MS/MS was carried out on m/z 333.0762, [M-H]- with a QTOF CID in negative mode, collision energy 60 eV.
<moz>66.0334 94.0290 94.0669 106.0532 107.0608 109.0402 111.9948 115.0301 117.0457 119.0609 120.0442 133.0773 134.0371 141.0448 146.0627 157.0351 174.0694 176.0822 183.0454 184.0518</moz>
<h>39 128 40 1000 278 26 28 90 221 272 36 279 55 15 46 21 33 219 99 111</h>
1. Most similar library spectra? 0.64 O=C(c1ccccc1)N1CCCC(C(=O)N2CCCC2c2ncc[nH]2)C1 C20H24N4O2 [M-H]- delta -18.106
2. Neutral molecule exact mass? 334.0833
3. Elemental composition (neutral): C15H15ClN4O3
4. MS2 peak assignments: 133.0773 C8H9N2-, 107.0608 C6H7N2-, 106.0532 C6H6N2-
5. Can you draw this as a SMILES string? O=C(O)c1cn[nH]c1C1CCCCN1C(=O)c1ccncc1Cl
